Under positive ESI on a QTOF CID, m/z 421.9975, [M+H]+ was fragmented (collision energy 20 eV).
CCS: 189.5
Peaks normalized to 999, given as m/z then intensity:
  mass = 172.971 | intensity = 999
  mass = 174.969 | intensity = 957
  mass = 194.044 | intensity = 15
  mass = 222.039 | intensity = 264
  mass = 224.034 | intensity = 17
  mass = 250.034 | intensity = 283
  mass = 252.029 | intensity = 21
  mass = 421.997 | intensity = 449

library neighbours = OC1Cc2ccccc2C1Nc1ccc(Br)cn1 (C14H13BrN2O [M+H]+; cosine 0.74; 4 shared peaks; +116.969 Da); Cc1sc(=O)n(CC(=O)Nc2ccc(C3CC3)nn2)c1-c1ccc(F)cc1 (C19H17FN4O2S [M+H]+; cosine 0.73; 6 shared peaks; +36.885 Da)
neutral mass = 420.9896
formula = C17H13BrFN3O2S
fragments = 250.034 C12H9FNO2S+, 222.039 C11H9FNOS+
groups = amide, benzene ring, pyridine, thiazole, aryl fluoride, aryl bromide
smiles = Cc1sc(=O)n(CC(=O)Nc2ccncc2Br)c1-c1ccc(F)cc1
